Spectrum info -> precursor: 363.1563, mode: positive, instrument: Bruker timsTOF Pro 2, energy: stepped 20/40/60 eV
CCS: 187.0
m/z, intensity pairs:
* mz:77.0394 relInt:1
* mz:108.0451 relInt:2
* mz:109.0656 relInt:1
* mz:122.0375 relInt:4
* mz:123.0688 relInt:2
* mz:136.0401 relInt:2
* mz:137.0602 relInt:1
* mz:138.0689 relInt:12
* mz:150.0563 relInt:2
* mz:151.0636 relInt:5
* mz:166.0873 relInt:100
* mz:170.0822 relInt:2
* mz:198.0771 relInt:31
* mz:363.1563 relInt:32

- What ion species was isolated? [M+H]+
- Neutral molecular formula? C18H22N2O6
- Resolved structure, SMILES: C1C(C(=O)N2CCC(C(=O)O)C2)CC(=O)N1c1cc(OC)cc(OC)c1
